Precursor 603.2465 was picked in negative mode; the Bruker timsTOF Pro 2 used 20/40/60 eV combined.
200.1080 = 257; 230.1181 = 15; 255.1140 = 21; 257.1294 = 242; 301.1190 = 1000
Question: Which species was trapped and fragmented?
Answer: [2M-H]-
Question: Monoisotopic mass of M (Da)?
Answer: 302.1267
Question: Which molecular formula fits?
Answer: C16H18N2O4
Question: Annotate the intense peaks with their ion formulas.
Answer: 301.1190 C16H17N2O4-; 257.1294 C15H17N2O2-; 200.1080 C13H14NO-
Question: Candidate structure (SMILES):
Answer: O=C(O)CNC(=O)c1ccc(NC(=O)C2CC3(CC3)C2)cc1
